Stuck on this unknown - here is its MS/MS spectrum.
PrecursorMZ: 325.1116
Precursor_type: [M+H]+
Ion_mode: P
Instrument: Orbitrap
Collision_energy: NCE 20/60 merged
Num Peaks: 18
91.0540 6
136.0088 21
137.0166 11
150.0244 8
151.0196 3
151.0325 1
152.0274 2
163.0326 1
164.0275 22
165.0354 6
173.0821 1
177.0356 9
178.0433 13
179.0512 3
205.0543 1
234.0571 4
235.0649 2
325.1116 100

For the [M+H]+ case the neutral comes to 325.1116 - 1.0073 = 324.1043 Da.
Even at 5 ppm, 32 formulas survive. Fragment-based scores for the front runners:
C17H16N4OS -0.5 ppm, 100%
C14H17FN4O2S -4.0 ppm, 100%
C10H13FN10S +4.3 ppm, 95%
Tied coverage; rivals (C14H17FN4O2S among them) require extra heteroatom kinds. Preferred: C17H16N4OS, -0.5 ppm, RDBE 12.
Breaking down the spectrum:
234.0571 C10H10N4OS+, loss of C7H7
178.0433 C8H8N3S+, loss of C9H9NO
177.0356 C8H7N3S+, loss of C9H10NO
165.0354 C7H7N3S+, loss of C10H10NO
164.0275 C7H6N3S+, loss of C10H11NO
151.0196 C6H5N3S+, loss of C11H12NO
137.0166 C6H5N2S+, loss of C11H12N2O
136.0088 C6H4N2S+, loss of C11H13N2O
91.0540 C7H7+, loss of C10H10N4OS; benzyl/tropylium
The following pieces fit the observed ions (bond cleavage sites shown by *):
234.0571 *N1CCN(c2nc3cnccc3s2)CC1=O
151.0196 *N(*)c1nc2cnccc2s1
137.0166 *c1nc2cnccc2s1
136.0088 *c1nc2cnccc2s1
Structure: O=C1CN(c2nc3cnccc3s2)CCN1Cc1ccccc1 (C17H16N4OS).
